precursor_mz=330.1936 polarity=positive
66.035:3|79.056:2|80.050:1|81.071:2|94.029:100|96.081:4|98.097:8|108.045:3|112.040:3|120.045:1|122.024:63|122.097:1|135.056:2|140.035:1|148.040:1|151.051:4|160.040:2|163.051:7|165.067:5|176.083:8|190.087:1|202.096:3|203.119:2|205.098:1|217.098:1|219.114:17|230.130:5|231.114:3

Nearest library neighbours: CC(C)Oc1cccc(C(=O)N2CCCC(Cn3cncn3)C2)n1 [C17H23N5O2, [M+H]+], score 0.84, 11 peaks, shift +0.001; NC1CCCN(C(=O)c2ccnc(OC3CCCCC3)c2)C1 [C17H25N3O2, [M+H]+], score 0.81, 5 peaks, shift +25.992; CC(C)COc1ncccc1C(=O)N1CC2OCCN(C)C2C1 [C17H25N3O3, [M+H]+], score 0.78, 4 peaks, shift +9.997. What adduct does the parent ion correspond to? [M+H]+. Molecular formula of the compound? C17H23N5O2. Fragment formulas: 219.114 C12H15N2O2+, 176.083 C9H10N3O+, 165.067 C8H9N2O2+, 163.051 C8H7N2O2+, 151.051 C7H7N2O2+, 122.024 C6H4NO2+, 98.097 C6H12N+, 94.029 C5H4NO+. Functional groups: amide, pyridine, piperidine. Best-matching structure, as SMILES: CC(C)Oc1cccc(C(=O)N2CCCC(Cn3ccnn3)C2)n1. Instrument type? Bruker timsTOF Pro 2. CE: 40 eV.
